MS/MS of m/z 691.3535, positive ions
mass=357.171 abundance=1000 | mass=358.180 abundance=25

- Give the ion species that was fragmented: [2M+Na]+
- Deduce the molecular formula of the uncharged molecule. C17H23FN4O2
- Which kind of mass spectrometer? Bruker timsTOF Pro 2
- Which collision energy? stepped 20/40/60 eV
- Collision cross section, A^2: 248.5
